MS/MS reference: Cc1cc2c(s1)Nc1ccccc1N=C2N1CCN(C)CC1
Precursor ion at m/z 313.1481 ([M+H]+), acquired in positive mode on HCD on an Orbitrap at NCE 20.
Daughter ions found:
# above 30% of base peak
313.1483
# 5-30%
256.0902 84.0807
